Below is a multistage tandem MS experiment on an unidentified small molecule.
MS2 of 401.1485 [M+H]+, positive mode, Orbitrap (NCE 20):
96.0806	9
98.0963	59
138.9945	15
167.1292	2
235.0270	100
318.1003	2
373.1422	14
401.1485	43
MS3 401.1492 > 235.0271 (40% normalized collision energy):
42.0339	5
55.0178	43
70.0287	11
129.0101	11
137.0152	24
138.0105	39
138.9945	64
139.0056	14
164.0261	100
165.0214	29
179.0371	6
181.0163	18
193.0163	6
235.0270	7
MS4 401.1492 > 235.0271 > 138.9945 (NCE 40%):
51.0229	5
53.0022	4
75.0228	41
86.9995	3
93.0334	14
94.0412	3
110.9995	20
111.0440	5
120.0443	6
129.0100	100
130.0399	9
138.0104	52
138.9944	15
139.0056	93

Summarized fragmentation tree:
C19H22ClN6O2+ -(C8H14N4)-> C11H8ClN2O2+
formula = C19H21ClN6O2
smiles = n1nccn1CC1CCN(C(=O)CCc2nnc(-c3ccc(Cl)cc3)o2)CC1
